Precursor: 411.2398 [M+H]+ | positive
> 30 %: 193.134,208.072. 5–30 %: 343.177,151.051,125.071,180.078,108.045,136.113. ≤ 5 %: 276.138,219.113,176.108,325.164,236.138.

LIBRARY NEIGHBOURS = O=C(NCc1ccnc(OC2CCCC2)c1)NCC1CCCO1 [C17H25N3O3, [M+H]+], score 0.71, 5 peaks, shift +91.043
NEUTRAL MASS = 410.2318
CANDIDATE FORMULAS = C23H30N4O3 (+1.8 ppm), C21H32F2N4S (+2.3 ppm), C19H34F3N2O2P (+3.7 ppm), C17H31N8O2P (+4.3 ppm); 66 CHNOPSFCl formulas within 10 ppm
FORMULA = C23H30N4O3
PRECURSOR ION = C23H31N4O3+
FRAGMENTS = 343.177 C18H23N4O3+; 208.072 C9H10N3O3+; 193.134 C11H17N2O+
SMILES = Cc1cc(C)c(NC(=O)CNC(=O)NCc2cccnc2OC2CCCC2)c(C)c1
INSTRUMENT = Bruker timsTOF Pro 2
COLLISION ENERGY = 20 eV
CCS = 289.6
